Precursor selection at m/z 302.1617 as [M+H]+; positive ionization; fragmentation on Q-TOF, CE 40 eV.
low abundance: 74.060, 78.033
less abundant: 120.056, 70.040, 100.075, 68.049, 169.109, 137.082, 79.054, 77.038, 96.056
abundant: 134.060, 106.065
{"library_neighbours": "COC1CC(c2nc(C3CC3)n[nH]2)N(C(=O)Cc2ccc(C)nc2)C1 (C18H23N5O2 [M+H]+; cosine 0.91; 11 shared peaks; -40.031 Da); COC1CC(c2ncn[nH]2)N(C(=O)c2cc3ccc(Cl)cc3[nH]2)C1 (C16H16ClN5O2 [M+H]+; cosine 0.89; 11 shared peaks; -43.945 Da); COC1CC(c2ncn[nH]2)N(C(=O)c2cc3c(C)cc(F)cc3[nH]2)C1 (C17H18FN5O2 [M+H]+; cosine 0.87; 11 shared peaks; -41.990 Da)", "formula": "C15H19N5O2", "fragments": "134.060 C8H8NO+, 120.056 C6H6N3+, 106.065 C7H8N+", "smiles": "COC1CC(c2ncn[nH]2)N(C(=O)Cc2ccc(C)nc2)C1"}
